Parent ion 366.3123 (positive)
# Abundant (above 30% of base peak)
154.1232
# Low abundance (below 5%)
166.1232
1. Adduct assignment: [M+H]+
2. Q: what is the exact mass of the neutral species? 365.3042
3. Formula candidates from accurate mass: C21H39N3O2 (+2.2 ppm), C14H36FN9O (+6.4 ppm), C16H37F2N7 (-7.7 ppm), C17H35N9 (+9.5 ppm); 9 CHNOPSFCl formulas within 10 ppm
4. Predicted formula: C21H39N3O2
5. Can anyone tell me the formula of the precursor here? C21H40N3O2+
6. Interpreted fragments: 166.1232 C10H16NO+, 154.1232 C9H16NO+
7. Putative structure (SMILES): C1(C)CC(C)CN(CC(C)NC(=O)CC2(N3CCOCC3)CCCC2)C1
8. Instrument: Bruker timsTOF Pro 2
9. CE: 40 eV
10. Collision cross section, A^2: 192.3
